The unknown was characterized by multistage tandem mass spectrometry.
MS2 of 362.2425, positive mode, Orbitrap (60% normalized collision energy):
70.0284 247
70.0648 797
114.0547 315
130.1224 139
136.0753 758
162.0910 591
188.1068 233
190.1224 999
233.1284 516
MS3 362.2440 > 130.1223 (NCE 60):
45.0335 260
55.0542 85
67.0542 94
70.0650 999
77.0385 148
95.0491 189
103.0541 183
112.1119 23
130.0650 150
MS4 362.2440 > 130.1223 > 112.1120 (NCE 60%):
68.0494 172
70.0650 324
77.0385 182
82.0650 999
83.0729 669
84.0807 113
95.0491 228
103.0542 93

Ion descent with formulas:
C20H32N3O3+ -(C13H16N2O2)-> C7H16NO+ -(H2O)-> C7H14N+
ADDUCT: [M+H]+
FORMULA: C20H31N3O3
SMILES: COc1ccccc1N1CCC(NC(=O)N2CCCC2CC(C)O)CC1
